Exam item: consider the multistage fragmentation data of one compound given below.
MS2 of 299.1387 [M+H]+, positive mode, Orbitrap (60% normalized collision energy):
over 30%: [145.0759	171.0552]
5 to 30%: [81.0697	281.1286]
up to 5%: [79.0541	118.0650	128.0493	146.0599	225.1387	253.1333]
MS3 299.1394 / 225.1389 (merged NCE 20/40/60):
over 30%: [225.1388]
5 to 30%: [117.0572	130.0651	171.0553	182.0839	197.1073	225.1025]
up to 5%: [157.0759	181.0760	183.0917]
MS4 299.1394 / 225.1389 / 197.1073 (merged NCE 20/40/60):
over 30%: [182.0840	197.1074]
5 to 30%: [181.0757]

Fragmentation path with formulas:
C17H19N2O3+, minus C2H2O3 gives C15H17N2+, minus C2H4 gives C13H13N2+
Formula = C17H18N2O3
Smiles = O=C(O)C1CCCCC1C(=O)Nc1cnc2ccccc2c1
